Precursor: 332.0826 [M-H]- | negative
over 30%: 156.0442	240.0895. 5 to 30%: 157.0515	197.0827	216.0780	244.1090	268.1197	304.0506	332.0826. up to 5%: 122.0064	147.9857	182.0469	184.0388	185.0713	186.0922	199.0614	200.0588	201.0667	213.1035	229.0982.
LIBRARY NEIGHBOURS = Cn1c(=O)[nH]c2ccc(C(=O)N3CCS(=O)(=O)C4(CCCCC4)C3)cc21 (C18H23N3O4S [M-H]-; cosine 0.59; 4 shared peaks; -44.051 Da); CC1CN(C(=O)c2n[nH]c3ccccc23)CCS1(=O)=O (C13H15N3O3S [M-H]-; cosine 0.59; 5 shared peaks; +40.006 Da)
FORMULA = C14H15N5O3S
FRAGMENTS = 304.0506 C12H10N5O3S-, 268.1197 C14H14N5O-, 240.0895 C12H10N5O-, 197.0827 C11H9N4-, 157.0515 C8H5N4-
SMILES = CC1(NC(=O)c2ccc3c(c2)S(=O)(=O)Nc2ncnn2-3)CCC1
INSTRUMENT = Bruker timsTOF Pro 2
COLLISION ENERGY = 40 eV
CCS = 179.1
